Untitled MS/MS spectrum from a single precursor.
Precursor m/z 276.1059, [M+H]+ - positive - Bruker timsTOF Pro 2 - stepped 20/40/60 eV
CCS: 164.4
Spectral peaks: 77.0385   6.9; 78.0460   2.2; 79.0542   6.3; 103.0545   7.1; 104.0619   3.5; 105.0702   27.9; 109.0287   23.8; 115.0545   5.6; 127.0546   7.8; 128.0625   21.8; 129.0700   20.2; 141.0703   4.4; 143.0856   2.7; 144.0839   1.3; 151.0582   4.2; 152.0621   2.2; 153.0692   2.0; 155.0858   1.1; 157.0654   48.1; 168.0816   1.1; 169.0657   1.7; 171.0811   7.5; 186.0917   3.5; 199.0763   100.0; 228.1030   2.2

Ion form [M+H]+; neutral M computed as 276.1059 - 1.0073 = 275.0986.
Q: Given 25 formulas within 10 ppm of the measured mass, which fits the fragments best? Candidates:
C7H19ClFN5OS +1.2 ppm, 74%
C6H19FN5O2PS +1.9 ppm, 88%
C15H17NO2S +2.3 ppm, 99%
C8H14FN7OS +7.9 ppm, 92%
C6H16F2N5O3P +10.0 ppm, 86%
Best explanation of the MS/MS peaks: C15H17NO2S (+2.3 ppm, RDBE 8).
Key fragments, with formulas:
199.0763 C13H11O2+, loss of C2H7NS
151.0582 C9H11S+, loss of C6H7NO2
109.0287 C6H5O2+, loss of C9H13NS
105.0702 C8H9+, loss of C7H9NO2S
103.0545 C8H7+, loss of C7H11NO2S
79.0542 C6H7+, loss of C9H11NO2S
77.0385 C6H5+, loss of C9H13NO2S; phenyl
Give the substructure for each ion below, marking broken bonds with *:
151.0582 *Cc1cccc(CSC)c1
109.0287 *C(=O)c1ccoc1C
105.0702 *Cc1cccc(C*)c1
103.0545 *Cc1cccc(C*)c1
Formula C15H17NO2S - structure CSCc1cccc(CNC(=O)c2ccoc2C)c1.
